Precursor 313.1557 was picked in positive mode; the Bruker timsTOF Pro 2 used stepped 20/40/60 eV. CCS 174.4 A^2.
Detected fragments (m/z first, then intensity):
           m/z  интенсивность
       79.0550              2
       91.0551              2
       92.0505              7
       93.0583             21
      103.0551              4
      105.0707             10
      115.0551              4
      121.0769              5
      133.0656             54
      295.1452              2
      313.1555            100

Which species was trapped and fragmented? [M+H]+. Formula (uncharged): C18H20N2O3. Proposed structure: O=C(C1OCCc2ccccc21)N(CCO)Cc1cccnc1.
